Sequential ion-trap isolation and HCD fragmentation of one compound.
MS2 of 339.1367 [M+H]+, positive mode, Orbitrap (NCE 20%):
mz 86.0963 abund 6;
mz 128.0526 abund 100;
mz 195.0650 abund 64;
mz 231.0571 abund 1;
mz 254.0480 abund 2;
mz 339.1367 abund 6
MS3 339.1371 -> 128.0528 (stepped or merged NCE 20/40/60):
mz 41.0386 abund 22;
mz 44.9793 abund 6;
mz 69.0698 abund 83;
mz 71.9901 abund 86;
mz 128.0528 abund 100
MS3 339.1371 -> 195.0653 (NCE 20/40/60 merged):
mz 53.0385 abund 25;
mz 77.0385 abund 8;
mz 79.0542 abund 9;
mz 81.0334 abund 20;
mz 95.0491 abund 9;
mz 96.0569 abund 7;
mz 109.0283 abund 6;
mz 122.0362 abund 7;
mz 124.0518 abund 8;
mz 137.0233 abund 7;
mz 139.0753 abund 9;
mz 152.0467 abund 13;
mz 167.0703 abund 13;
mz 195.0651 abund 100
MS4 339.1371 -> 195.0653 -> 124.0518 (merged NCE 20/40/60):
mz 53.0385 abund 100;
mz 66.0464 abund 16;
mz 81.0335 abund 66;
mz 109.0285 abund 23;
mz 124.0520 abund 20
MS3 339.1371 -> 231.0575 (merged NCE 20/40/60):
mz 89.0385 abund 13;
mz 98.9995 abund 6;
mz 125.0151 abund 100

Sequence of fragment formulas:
C16H23N2O4S+ -(C10H13NO4)-> C6H10NS+
C16H23N2O4S+ -(C6H12N2S)-> C10H11O4+ -(C3H3O2)-> C7H8O2+
C16H23N2O4S+ -(C4H12O3)-> C12H11N2OS+
Formula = C16H22N2O4S
Smiles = COc1cc(C(=O)NC(=S)N2CCCCC2)cc(OC)c1OC
